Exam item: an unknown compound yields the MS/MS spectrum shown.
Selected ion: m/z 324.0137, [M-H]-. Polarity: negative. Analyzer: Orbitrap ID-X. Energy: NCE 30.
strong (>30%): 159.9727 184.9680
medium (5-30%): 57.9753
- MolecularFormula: C14H13Cl2N3S
- Structural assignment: Clc1cc(NC(=S)NCCc2ccccn2)ccc1Cl
